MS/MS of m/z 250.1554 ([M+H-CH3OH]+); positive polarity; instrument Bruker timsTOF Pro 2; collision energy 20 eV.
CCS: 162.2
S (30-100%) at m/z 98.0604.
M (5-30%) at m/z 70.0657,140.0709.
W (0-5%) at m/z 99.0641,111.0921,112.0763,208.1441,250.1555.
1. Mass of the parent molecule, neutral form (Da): 281.1739
2. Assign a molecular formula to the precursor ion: C13H20N3O2+
3. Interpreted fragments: 208.1441 C11H18N3O+, 140.0709 C7H10NO2+, 112.0763 C6H10NO+, 98.0604 C5H8NO+, 70.0657 C4H8N+
4. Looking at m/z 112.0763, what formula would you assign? C6H10NO+
5. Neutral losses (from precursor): C2H2O (ketene) to 208.1441
6. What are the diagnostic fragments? 70.0657 = pyrrolinium (proline/pyrrolidine immonium)
7. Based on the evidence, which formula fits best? C14H23N3O3
8. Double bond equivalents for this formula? 5
9. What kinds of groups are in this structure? amide, methoxy, pyrrolidine
10. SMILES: CCC(CC)(OC)c1noc(C2CCN(C(C)=O)C2)n1
